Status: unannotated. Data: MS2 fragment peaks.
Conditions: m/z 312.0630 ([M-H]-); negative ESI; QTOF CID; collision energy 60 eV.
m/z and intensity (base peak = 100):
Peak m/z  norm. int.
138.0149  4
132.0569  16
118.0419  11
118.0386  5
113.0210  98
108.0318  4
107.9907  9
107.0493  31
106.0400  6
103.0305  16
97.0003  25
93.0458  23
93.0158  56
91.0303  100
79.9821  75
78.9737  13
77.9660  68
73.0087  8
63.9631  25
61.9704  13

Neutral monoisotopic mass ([M-H]-): 312.0630 + 1.0073 = 313.0703 Da
Elemental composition C13H13F2N3O2S (+2.0 ppm, RDBE 8), picked from 59 formulas within 10 ppm.
Reading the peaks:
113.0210 C6H3F2-, loss of C7H9N3O2S
91.0303 C5H3N2-, loss of C8H9F2NO2S
79.9821 H2NO2S-, loss of C13H10F2N2
77.9660 NO2S-, loss of C13H12F2N2
63.9631 O2S-, loss of C13H12F2N3
Substructure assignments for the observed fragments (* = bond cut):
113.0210 *c1ccc(F)c(F)c1
91.0303 *Nc1ncccc1*
79.9821 *S(N)(=O)=O
77.9660 *S(N)(=O)=O
We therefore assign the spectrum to CC(Nc1ncccc1S(N)(=O)=O)c1ccc(F)c(F)c1, a compound of formula C13H13F2N3O2S.
